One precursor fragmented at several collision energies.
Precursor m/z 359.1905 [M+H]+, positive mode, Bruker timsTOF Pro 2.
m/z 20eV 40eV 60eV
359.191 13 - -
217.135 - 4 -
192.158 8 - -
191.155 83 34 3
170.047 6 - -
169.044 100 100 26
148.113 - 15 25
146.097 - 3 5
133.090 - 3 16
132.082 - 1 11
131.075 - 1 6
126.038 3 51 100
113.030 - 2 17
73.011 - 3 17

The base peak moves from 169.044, C7H9N2OS+, at the lowest energy to 126.038, C6H8NS+, at the highest.
1. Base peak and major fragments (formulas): 191.155 C12H19N2+; 169.044 C7H9N2OS+; 148.113 C10H14N+; 133.090 C9H11N+; 132.082 C9H10N+; 126.038 C6H8NS+; 113.030 C5H7NS+
2. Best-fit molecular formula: C19H26N4OS
3. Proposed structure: O=C(NCCc1ncc(C)s1)N1CCN(c2cc(C)ccc2C)CC1
